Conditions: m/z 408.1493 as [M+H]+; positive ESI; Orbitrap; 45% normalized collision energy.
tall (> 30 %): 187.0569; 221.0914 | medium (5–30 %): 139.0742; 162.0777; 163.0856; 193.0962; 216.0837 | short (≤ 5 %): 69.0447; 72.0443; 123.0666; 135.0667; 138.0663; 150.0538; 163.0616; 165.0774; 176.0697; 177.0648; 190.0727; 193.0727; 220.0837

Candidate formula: C18H19F2N5O4. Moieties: alcohol, methoxy, aniline nitrogen, benzene ring, pyrazole, pyrimidine, aryl fluoride. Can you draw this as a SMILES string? COc1cc(OC)c(F)c(COc2cnc(Nc3cnn(CCO)c3)nc2)c1F.
